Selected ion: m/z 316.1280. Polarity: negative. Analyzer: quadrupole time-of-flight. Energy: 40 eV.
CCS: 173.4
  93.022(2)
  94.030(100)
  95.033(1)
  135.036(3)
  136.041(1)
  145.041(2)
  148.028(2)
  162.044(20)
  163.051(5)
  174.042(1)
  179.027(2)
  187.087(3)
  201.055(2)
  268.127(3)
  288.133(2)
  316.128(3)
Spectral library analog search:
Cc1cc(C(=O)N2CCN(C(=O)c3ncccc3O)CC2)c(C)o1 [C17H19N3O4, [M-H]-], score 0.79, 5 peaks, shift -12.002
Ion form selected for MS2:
[M-H]-
Top-ranked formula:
C14H18F3N3O2
Deduced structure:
CC1(C)CN(CC(F)(F)F)CCN1C(=O)c1cccc(=O)[nH]1
What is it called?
6-[2,2-dimethyl-4-(2,2,2-trifluoroethyl)piperazine-1-carbonyl]-1,2-dihydropyridin-2-one
